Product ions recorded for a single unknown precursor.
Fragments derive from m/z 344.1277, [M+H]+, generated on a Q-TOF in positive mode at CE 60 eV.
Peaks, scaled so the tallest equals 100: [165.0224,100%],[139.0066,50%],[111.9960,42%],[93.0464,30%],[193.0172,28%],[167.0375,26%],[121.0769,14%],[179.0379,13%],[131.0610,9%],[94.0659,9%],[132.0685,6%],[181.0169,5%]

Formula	C17H18ClN5O
Smiles	O=c1cc(CN2CCC(c3cn[nH]c3)CC2)nc2ccc(Cl)cn12
Name	7-chloro-2-{[4-(1H-pyrazol-4-yl)piperidin-1-yl]methyl}-4H-pyrido[1,2-a]pyrimidin-4-one
